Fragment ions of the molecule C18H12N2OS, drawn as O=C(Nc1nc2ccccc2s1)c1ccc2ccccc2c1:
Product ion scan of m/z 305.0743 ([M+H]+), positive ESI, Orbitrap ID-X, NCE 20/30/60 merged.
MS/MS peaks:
intense [> 30 %]	155.0489
moderate [5–30 %]	145.0643 155.0601 305.0745
faint [≤ 5 %]	127.0542
